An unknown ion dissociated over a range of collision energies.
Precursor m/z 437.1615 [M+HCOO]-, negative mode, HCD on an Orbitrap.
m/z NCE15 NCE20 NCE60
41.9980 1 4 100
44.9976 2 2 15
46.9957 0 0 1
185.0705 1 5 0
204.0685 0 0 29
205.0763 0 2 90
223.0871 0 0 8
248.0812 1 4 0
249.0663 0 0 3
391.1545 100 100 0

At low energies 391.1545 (C25H19N4O-) dominates the spectrum; 41.9980 (CNO-) does so at high energies.
Write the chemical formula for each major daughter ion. 391.1545 C25H19N4O-; 205.0763 C14H9N2-; 41.9980 CNO-
So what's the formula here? C25H20N4O
Which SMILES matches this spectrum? O=C(NCCc1c[nH]c2ccccc12)c1cc(-c2ccncc2)nc2ccccc12
